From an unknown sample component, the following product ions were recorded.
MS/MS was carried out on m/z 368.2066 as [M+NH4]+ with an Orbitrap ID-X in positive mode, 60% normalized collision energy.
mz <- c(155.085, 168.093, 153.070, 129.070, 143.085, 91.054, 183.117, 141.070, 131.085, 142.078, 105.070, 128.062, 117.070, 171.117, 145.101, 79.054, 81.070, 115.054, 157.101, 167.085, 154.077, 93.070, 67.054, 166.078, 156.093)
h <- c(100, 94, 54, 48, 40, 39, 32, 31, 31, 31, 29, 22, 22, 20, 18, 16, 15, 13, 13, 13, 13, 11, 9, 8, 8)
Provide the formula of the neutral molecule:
C19H26O6
Functional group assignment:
ester, lactone, alcohol
Please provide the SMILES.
C1C(CO)CCCC(CO)=CC2OC(=O)C(=C)C2C1OC(=O)C(=C)C
